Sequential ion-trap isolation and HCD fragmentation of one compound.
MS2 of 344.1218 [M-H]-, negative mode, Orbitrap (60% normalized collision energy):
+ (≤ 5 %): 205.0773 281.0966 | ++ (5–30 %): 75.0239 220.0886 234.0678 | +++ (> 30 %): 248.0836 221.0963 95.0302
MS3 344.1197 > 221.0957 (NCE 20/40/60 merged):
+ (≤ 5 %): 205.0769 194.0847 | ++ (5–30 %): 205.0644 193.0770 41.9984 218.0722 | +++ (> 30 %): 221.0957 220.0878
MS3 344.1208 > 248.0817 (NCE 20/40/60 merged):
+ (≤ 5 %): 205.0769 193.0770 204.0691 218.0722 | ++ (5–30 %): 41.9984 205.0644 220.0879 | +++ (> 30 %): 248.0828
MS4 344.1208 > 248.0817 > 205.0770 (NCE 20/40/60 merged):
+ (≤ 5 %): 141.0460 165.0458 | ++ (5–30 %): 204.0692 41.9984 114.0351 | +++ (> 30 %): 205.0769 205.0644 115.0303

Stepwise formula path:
C21H15FN3O- -(C7H4FO)-> C14H11N3-
C21H15FN3O- -(C6H5F)-> C15H10N3O- -(CHNO)-> C14H9N2-
FORMULA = C21H16FN3O
SMILES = Cc1cc(-c2nc3ccccc3[nH]2)ccc1NC(=O)c1ccccc1F
NAME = N-[4-(1H-benzimidazol-2-yl)-2-methylphenyl]-2-fluorobenzamide
